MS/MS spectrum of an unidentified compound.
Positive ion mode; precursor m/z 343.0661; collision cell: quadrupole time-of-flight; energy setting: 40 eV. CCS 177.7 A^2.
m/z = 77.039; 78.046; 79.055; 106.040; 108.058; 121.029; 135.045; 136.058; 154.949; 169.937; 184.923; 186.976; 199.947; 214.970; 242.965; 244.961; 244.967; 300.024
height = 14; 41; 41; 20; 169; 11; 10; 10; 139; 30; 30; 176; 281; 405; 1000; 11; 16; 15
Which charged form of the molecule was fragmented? [M+H]+. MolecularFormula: C14H19BrN2O3. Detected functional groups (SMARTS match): amide; methoxy; secondary amine; benzene ring; aryl bromide. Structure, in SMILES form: COc1cc(C(=O)N2CCCNCC2)cc(OC)c1Br.
